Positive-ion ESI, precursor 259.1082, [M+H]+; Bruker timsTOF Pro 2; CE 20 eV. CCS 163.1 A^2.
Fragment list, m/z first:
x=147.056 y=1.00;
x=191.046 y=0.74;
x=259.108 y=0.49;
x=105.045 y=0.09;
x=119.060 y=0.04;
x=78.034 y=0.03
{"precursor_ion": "C14H15N2O3+", "formula": "C14H14N2O3", "groups": "ester, pyridine, pyrimidine", "smiles": "O=C(OCC1CCC1)c1cnc2ccccn2c1=O", "name": "cyclobutylmethyl 4-oxo-4H-pyrido[1,2-a]pyrimidine-3-carboxylate"}
